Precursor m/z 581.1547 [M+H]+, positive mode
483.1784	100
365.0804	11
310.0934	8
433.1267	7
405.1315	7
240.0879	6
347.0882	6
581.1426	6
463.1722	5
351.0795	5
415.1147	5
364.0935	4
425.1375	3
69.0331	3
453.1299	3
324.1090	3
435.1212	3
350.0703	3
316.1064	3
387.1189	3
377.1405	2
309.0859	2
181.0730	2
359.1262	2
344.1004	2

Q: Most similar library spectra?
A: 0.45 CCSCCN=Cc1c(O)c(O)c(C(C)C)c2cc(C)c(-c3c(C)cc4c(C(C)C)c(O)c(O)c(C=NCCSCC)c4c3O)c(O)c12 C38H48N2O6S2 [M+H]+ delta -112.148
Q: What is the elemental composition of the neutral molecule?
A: C23H26FN6O9P
Q: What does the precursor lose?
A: H3O4P (phosphoric acid) to 483.1784
Q: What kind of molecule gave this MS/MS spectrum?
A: Benzenoids > Benzene and substituted derivatives > Aniline and substituted anilines
Q: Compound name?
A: Fostamatinib
Q: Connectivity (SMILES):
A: COc1cc(Nc2ncc(F)c(Nc3ccc4c(n3)N(COP(=O)(O)O)C(=O)C(C)(C)O4)n2)cc(OC)c1OC
Q: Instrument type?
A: Orbitrap ID-X, MSn scans merged into one pseudo-MS2
Q: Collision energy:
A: stepped or merged NCE 15/20/30/40/60
